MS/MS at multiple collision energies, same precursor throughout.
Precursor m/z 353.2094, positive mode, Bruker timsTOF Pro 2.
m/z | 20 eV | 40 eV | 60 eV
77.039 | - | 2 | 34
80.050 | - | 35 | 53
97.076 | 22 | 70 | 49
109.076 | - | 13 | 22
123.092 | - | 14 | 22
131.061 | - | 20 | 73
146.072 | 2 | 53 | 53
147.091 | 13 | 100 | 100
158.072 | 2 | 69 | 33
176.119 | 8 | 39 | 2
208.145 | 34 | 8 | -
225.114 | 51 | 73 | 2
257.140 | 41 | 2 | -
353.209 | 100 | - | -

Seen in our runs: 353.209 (C19H25N6O+) tops the low-energy scan, 147.091 (C9H11N2+) tops the high-energy scan.
Question: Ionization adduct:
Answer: [M+H]+
Question: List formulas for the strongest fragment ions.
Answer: 257.140 C14H17N4O+; 225.114 C13H13N4+; 208.145 C11H18N3O+; 176.119 C10H14N3+; 158.072 C9H8N3+; 147.091 C9H11N2+; 146.072 C8H8N3+; 131.061 C8H7N2+
Question: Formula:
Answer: C19H24N6O
Question: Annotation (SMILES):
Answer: COC1CC(c2nc(C)c(C)[nH]2)N(Cc2nncn2-c2ccccc2)C1
